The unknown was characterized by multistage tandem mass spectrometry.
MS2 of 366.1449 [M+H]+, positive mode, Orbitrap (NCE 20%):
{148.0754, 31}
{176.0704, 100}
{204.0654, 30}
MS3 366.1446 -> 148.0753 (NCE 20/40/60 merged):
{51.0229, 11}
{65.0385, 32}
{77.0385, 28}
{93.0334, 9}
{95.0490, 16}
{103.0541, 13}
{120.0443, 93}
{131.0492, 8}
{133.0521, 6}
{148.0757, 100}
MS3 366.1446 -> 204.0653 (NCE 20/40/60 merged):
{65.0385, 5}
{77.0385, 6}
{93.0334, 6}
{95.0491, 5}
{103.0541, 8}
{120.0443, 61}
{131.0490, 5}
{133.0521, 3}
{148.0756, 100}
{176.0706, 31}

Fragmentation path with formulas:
C20H20N3O4+ -(C11H10N2O3)-> C9H10NO+
Top-ranked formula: C20H19N3O4
Candidate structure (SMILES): CCOc1ccccc1-c1noc(CN2C(=O)C(C)Oc3ccccc32)n1
Record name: 4-{[3-(2-ETHOXYPHENYL)-1,2,4-OXADIAZOL-5-YL]METHYL}-2-METHYL-3,4-DIHYDRO-2H-1,4-BENZOXAZIN-3-ONE
